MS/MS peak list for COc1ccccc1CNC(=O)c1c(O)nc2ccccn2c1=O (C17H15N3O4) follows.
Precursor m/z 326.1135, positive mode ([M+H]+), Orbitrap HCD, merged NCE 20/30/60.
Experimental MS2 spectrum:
91.054, 0.06 <C7H7+>; 93.069, 0.04 <C7H9+>; 96.044, 0.04; 105.069, 0.07 <C8H9+>; 109.065, 0.02 <C7H9O+>; 119.060, 0.02 <C7H7N2+>
121.039, 0.21; 121.064, 1.00 <C8H9O+>; 135.080, 0.12; 138.091, 0.04 <C8H12NO+>; 171.055, 0.02; 189.029, 0.94 <C9H5N2O3+>
207.040, 0.41
